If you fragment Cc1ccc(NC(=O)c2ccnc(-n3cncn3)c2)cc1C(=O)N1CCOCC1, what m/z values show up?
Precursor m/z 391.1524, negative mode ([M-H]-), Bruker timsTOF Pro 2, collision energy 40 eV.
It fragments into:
68.0244 16
132.0450 4
145.0519 100
176.0352 6
391.1530 11
Ion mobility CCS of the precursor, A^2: 210.0
